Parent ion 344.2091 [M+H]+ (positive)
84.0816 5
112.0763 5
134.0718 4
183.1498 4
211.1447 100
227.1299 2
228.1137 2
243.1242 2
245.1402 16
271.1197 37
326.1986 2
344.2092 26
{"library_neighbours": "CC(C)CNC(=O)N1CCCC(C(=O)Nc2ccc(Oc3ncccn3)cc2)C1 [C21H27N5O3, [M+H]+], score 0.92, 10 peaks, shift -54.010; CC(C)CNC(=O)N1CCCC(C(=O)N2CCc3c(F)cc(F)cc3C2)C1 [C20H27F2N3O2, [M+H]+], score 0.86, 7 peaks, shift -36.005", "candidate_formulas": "C18H25N5O2 (+2.9 ppm), C10H30ClN9S (-4.4 ppm), C15H29ClF3N3 (+4.7 ppm), C13H31FN3O4P (-5.2 ppm), C17H29NO6 (+6.8 ppm); 27 CHNOPSFCl formulas within 10 ppm", "formula": "C18H25N5O2", "rdbe": "9", "groups": "amide; urea; benzene ring; piperidine; pyrazole", "name": "N3-(2H-indazol-6-yl)-N1-(2-methylpropyl)piperidine-1,3-dicarboxamide", "smiles": "C(=O)(Nc1ccc2c[nH]nc2c1)C1CCCN(C(=O)NCC(C)C)C1", "instrument": "Bruker timsTOF Pro 2", "collision_energy": "20 eV", "ccs": "190.9"}
